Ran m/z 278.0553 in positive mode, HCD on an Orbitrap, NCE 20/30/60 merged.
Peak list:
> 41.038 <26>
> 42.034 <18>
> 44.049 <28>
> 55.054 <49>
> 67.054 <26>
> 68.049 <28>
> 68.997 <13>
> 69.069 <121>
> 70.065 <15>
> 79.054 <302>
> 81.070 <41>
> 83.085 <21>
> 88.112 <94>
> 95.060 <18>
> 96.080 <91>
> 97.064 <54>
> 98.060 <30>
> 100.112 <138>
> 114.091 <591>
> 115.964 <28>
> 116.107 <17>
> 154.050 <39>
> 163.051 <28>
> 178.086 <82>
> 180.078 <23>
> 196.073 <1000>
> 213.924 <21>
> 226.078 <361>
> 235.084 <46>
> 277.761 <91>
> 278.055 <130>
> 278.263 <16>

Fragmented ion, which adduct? [M+H]+. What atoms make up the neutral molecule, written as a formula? C6H17NO7P2. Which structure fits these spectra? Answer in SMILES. NCCCCCC(O)(P(=O)(O)O)P(=O)(O)O. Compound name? Neridronic acid.
